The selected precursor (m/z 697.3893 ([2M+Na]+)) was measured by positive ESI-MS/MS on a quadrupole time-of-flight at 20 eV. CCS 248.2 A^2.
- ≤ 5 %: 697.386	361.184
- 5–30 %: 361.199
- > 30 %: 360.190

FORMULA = C17H27N3O4
